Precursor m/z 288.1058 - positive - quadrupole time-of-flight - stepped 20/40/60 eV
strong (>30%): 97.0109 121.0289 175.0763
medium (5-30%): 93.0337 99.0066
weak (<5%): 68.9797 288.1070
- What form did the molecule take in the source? [M+H]+
- Deduce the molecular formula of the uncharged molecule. C16H17NO2S
- Annotated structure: O=C(NCc1cccs1)c1ccc(OCC2CC2)cc1
- What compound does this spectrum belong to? 4-(cyclopropylmethoxy)-N-[(thiophen-2-yl)methyl]benzamide
